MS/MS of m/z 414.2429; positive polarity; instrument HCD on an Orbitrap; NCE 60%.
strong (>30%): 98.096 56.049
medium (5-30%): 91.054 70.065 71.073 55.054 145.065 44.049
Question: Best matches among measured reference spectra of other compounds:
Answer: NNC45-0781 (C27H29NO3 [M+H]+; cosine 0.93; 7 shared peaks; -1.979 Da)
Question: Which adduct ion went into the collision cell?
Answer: [M+H]+
Question: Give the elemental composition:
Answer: C28H31NO2
Question: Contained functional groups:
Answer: phenol, tertiary amine, benzene ring, pyrrolidine
Question: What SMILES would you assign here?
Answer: c1(C2c3ccc(O)cc3CCC2c2ccccc2)ccc(OCCN2CCCC2)cc1
Question: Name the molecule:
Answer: Lasofoxifene
